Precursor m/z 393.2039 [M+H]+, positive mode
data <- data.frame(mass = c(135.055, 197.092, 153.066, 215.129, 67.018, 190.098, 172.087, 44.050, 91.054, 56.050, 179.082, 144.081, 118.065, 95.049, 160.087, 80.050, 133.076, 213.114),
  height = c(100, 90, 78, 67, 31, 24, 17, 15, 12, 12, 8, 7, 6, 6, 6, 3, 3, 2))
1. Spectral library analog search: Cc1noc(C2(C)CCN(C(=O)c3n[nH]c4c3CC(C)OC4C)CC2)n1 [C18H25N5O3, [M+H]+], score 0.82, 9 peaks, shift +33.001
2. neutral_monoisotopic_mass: 392.1961
3. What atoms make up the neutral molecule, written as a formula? C21H24N6O2
4. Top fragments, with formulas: 215.129 C12H15N4+; 153.066 C7H9N2O2+; 135.055 C7H7N2O+
5. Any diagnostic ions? 91.054 = benzyl/tropylium
6. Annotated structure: CC1Cc2c(C(=O)N3CCn4c(Cc5ccccc5)nnc4C3)n[nH]c2C(C)O1
7. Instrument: Orbitrap ID-X
8. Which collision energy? NCE 60
